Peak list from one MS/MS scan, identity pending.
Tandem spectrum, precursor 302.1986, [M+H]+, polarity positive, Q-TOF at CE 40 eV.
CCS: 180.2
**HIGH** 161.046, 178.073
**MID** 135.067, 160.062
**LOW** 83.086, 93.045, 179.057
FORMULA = C16H23N5O
SMILES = Cc1ccnc2nc(C(=O)NCC3CCCCCCC3)nn12
NAME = N-(cyclooctylmethyl)-7-methyl-[1,2,4]triazolo[1,5-a]pyrimidine-2-carboxamide
